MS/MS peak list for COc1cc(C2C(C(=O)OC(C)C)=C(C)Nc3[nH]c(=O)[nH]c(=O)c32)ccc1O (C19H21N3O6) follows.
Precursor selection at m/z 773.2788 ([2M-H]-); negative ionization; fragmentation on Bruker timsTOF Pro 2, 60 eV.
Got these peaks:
176.0453	7	C8H6N3O2-
262.0834	20	C12H12N3O4-
284.0681	9	C14H10N3O4-
344.0898	5	C16H14N3O6-
356.0874	4	C17H14N3O6-
386.1367	100	C19H20N3O6-
